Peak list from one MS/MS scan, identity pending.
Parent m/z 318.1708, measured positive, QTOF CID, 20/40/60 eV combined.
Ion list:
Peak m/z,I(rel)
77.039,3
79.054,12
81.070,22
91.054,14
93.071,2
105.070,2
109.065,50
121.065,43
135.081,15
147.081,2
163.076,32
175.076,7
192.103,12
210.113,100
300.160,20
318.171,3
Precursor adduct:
[M+H]+
What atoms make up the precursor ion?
C18H24NO4+
Marker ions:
91.054 = benzyl/tropylium; 77.039 = phenyl
Proposed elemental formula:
C18H23NO4
rdbe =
8
What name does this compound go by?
3-({bicyclo[3.1.0]hexan-6-yl}formamido)-2-[(2-methoxyphenyl)methyl]propanoic acid
Inferred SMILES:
COc1ccccc1CC(CNC(=O)C1C2CCCC21)C(=O)O
